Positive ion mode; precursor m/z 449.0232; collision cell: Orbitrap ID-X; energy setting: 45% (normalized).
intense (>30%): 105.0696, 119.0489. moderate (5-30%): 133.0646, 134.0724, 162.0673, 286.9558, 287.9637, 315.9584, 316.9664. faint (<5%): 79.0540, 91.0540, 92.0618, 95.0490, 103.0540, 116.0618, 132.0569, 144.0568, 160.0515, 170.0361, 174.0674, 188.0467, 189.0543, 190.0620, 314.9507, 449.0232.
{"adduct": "[M+H]+", "neutral_mass": "448.0172", "precursor_ion": "C20H18IO4+", "fragments": "315.9584 C11H9IO3+; 119.0489 C8H7O+; 105.0696 C8H9+", "formula": "C20H17IO4", "rdbe": "12", "groups": "ketone; benzene ring", "smiles": "c1cc(C)ccc1C(=O)COc1ccc2c(C)c(C)c(=O)oc2c1I"}
